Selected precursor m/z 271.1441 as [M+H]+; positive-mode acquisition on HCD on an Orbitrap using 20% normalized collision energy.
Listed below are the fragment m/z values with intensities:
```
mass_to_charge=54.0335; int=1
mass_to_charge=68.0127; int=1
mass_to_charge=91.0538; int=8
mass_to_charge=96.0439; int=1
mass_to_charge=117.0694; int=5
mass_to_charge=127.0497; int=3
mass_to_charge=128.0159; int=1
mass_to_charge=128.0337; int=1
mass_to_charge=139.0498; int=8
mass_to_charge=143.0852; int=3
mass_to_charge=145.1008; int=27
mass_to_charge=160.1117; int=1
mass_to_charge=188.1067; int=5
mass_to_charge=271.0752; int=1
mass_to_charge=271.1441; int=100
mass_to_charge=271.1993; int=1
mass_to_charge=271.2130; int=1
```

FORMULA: C16H18N2O2
RDBE: 9
SMILES: Cc1cc(C(=O)N2CCC(Cc3ccccc3)C2)no1
